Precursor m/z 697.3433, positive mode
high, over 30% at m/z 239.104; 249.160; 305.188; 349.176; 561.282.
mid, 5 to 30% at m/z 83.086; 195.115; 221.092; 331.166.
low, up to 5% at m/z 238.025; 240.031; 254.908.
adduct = [2M+H]+
formula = C18H24N2O5
smiles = C(=O)(Nc1ccc(OC)c(NC(=O)C2CCCCC2)c1)C(C)C(=O)O
instrument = Bruker timsTOF Pro 2
collision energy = 40 eV
ccs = 270.4
